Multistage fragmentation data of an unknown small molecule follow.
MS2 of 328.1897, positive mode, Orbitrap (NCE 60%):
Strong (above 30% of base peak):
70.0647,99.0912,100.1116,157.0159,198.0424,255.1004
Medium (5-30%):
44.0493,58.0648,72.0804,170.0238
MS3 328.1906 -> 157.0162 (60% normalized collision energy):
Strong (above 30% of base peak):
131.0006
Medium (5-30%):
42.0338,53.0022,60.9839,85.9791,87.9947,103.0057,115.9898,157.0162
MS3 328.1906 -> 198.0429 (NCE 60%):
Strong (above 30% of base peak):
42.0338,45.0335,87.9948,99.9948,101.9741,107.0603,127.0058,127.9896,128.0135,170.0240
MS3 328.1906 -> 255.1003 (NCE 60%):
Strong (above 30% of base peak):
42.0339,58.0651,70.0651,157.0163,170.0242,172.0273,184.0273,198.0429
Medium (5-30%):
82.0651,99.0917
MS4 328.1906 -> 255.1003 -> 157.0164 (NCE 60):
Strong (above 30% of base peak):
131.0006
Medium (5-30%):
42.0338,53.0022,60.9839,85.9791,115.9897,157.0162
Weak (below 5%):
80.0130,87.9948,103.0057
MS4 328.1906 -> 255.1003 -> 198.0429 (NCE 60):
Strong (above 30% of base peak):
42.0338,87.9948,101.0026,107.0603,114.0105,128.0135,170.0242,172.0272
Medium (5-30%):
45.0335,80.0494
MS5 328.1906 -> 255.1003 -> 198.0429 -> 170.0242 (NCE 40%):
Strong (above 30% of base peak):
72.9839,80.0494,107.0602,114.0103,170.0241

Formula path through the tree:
C15H27ClN5O+ -(C9H21N3)-> C6H6ClN2O+
C15H27ClN5O+ -(C7H18N2)-> C8H9ClN3O+
C15H27ClN5O+ -(C4H11N)-> C11H16ClN4O+ -(C5H10N2)-> C6H6ClN2O+
C15H27ClN5O+ -(C4H11N)-> C11H16ClN4O+ -(C3H7N)-> C8H9ClN3O+ -(CH2N)-> C7H7ClN2O+
adduct: [M+H]+
formula: C15H26ClN5O
smiles: CCN(CC)CCn1ncc(N2CCN(C)CC2)c(Cl)c1=O
